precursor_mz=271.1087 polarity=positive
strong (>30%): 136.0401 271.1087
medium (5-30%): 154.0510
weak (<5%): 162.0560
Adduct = [M+H]+
Neutral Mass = 270.1004
Formula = C15H14N2O3
Groups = amide; benzene ring
Smiles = o1cc(C(=O)N2CCOc3ccccc32)nc1C1CC1
Instrument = Bruker timsTOF Pro 2
Collision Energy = 20 eV
